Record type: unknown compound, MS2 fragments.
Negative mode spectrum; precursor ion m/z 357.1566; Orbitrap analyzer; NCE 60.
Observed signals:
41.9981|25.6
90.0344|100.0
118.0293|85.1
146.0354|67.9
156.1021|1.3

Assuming [M-H]-, what neutral mass results? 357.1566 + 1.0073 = 358.1639 Da.
Within 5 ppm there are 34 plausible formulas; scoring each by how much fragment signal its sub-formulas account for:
C18H22N4O4 -0.6 ppm, 100%
C13H23ClN8O2 +1.7 ppm, 100%
C12H23N8O3P +2.2 ppm, 100%
Equal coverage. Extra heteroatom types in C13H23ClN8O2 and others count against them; C18H22N4O4 stands (-0.6 ppm, RDBE 10).
With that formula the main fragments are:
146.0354 C7H4N3O-, loss of C11H17NO3
90.0344 C6H4N-, loss of C12H17N3O4
41.9981 CNO-, loss of C17H21N3O3; cyanate
Which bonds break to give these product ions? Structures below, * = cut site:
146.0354 *n1nnc2ccccc2c1=O
ID: O=C(O)CCC1CCCN(C(=O)CCn2nnc3ccccc3c2=O)C1  FORMULA: C18H22N4O4
